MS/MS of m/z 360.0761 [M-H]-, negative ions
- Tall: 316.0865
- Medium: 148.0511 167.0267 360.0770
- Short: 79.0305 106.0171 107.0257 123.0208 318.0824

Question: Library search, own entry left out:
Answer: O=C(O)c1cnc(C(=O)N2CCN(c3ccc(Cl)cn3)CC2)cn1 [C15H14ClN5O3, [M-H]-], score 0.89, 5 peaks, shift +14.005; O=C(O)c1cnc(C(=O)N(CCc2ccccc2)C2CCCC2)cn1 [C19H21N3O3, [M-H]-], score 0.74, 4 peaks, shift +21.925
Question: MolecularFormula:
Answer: C17H16ClN3O4
Question: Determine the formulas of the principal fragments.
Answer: 316.0865 C16H15ClN3O2-, 167.0267 C9H8ClO-, 148.0511 C7H6N3O-, 123.0208 C5H3N2O2-, 79.0305 C4H3N2-
Question: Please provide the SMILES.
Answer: CC1C(c2cccc(Cl)c2)OCCN1C(=O)c1cnc(C(=O)O)cn1
Question: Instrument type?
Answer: Bruker timsTOF Pro 2
Question: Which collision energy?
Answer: 20/40/60 eV combined
Question: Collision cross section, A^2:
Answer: 191.0
